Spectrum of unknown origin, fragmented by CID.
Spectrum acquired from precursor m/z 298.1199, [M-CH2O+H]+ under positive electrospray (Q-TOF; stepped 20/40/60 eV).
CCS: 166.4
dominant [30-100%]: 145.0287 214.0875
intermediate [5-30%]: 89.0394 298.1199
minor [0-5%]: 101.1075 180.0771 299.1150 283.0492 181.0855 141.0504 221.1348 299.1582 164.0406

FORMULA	C17H17N3O4
SMILES	COC1CC(c2nc(C)no2)N(C(=O)c2cc3ccccc3o2)C1
